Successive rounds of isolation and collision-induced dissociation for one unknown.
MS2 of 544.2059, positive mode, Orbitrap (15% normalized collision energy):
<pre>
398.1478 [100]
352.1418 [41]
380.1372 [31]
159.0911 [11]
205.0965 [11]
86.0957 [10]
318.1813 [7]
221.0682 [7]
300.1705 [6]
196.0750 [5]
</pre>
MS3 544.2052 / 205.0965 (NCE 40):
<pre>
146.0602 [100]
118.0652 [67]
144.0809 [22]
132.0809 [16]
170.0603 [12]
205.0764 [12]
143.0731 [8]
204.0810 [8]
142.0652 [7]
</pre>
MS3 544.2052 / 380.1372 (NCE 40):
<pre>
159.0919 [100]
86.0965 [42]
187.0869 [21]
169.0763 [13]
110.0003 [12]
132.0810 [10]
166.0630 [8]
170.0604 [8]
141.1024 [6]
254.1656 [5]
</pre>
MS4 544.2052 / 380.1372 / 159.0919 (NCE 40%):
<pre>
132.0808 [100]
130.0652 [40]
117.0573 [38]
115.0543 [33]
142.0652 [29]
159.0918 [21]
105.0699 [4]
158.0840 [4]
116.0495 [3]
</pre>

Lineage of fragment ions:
C23H35N3O10P+, minus C12H22NO8P gives C11H13N2O2+
C23H35N3O10P+, minus C6H12O5 gives C17H23N3O5P+, minus C7H12NO5P gives C10H11N2+
ADDUCT	[M+H]+
FORMULA	C23H34N3O10P
NP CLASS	Amino acids and Peptides / Small peptides / Dipeptides
SMILES	CC(C)CC(NP(=O)(O)OC1OC(C)C(O)C(O)C1O)C(=O)NC(Cc1c[nH]c2ccccc12)C(=O)O
NAME	phosphoramidon
